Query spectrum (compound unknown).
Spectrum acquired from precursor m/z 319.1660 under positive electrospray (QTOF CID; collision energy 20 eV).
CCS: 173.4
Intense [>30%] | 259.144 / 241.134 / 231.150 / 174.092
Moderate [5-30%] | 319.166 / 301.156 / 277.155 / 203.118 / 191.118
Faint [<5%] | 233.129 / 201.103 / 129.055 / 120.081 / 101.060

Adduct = [M+H]+
Formula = C17H22N2O4
Smiles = CC(=O)OC(C)(C)C(=O)NC1CC(C)N(c2ccccc2)C1=O
